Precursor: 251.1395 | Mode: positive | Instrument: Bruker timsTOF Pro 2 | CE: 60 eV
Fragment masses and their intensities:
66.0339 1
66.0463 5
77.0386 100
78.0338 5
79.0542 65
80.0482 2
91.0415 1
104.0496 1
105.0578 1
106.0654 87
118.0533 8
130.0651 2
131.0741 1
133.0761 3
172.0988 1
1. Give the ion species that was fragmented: [M+H]+
2. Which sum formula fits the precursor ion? C13H19N2O3+
3. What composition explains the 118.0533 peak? C7H6N2+
4. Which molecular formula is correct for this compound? C13H18N2O3
5. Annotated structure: CCc1ccnc(C(=O)NC(C(=O)O)C(C)C)c1
